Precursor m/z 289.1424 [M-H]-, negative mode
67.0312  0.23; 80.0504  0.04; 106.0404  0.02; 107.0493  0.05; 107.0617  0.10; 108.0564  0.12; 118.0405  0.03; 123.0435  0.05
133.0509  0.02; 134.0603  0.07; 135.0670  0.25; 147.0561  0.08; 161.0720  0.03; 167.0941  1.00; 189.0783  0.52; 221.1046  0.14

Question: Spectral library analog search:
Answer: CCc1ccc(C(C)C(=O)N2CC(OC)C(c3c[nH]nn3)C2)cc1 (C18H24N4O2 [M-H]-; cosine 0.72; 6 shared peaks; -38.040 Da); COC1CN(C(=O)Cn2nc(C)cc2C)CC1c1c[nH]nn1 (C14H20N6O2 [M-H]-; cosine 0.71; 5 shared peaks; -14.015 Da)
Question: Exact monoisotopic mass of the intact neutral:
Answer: 290.1491
Question: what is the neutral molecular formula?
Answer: C13H18N6O2
Question: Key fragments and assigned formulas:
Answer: 189.0783 C9H9N4O-, 167.0941 C7H11N4O-, 135.0670 C6H7N4-
Question: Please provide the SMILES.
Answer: C(=O)(CCn1cccn1)N1CC(OC)C(c2c[nH]nn2)C1
Question: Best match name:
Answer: 1-[(3S,4S)-3-methoxy-4-(1H-1,2,3-triazol-4-yl)pyrrolidin-1-yl]-3-(1H-pyrazol-1-yl)propan-1-one
Question: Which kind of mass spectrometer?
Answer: Bruker timsTOF Pro 2
Question: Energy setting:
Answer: 40 eV
Question: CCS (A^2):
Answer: 168.3
